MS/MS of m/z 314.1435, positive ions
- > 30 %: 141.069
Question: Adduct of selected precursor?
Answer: [M+H]+
Question: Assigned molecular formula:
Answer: C16H19N5S
Question: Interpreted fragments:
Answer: 141.069 C11H9+
Question: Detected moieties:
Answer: secondary amine; thioether; benzene ring
Question: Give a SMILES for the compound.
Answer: Cn1nnnc1SCCCNCc1cccc2ccccc12
Question: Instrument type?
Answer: Orbitrap ID-X
Question: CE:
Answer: NCE 30
